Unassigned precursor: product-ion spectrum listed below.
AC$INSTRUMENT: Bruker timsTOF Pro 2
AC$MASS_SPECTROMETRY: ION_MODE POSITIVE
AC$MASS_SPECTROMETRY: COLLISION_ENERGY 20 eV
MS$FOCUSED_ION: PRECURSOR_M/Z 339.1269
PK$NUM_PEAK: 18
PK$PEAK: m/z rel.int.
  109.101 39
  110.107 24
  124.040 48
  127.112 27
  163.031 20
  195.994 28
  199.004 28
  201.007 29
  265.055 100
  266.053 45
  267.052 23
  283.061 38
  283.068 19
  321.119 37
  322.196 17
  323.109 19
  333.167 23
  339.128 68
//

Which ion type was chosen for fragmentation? [M+H]+
Neutral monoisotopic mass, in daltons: 338.1197
Anyone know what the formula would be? C17H20ClFN2O2
In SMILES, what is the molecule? CC1(C)CC(NC(=O)c2[nH]c3ccc(F)cc3c2Cl)C(C)(C)O1
